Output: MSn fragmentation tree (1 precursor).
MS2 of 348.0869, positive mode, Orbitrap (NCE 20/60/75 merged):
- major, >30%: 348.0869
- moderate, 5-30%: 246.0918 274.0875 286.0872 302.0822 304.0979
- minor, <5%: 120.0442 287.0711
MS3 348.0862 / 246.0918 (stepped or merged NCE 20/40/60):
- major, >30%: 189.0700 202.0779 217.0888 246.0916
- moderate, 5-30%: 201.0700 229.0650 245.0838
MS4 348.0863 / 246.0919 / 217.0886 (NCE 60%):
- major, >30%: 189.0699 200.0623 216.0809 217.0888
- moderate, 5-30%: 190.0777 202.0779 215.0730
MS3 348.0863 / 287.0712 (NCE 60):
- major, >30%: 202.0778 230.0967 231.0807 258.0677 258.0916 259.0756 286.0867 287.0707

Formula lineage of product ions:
C20H14NO5+, minus CH3NO2 gives C19H11O3+
adduct	[M+H]+
formula	C20H13NO5
class	Benzopyrans / 1-benzopyrans
name	6-Aminofluorescein
smiles	Nc1ccc2c(c1)C1(OC2=O)c2ccc(O)cc2Oc2cc(O)ccc21
